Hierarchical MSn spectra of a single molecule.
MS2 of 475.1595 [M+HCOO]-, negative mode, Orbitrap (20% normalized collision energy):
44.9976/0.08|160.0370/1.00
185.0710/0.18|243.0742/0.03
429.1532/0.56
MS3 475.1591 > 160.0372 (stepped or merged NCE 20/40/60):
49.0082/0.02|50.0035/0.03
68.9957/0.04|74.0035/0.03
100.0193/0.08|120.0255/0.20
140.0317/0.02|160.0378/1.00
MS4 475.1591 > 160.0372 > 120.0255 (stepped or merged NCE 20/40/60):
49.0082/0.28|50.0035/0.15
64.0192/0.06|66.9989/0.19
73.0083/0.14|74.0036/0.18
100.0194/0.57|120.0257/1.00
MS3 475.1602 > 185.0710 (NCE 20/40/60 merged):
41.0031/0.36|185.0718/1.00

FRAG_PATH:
C23H22F3N4O4- -(C16H17N3O4)-> C7H5F3N- -(F2H2)-> C7H3FN-
C23H22F3N4O4- -(C12H13F3N2O3)-> C11H9N2O-
FORMULA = C22H21F3N4O2
SMILES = Cc1ccc(-c2ccc(=O)n(CCCNC(=O)Nc3cccc(C(F)(F)F)c3)n2)cc1
